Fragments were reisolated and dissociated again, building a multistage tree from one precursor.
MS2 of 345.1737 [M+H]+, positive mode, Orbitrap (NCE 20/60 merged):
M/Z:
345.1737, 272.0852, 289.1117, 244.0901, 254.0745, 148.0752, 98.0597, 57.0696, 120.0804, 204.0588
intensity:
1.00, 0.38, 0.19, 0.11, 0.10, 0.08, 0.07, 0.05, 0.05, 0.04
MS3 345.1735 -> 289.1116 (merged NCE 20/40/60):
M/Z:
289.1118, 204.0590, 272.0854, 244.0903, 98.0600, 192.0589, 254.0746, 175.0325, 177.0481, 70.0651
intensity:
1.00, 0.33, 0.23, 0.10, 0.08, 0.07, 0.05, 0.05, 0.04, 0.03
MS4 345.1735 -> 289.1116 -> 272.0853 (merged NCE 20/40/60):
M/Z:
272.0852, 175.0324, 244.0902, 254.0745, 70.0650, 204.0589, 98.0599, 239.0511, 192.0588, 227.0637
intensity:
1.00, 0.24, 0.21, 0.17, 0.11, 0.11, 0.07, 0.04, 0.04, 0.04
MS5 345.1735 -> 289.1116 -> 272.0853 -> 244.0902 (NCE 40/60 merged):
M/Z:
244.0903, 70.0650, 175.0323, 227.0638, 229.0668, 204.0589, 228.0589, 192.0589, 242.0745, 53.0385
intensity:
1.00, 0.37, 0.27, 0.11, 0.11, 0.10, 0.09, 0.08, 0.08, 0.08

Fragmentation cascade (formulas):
C18H25N4OS+ -(C4H8)-> C14H17N4OS+ -(H3N)-> C14H14N3OS+ -(CO)-> C13H14N3S+
- Neutral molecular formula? C18H24N4OS
- Proposed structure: CC(C)(C)NC(=O)C1CCN(c2ncnc3sc4c(c23)CCC4)C1
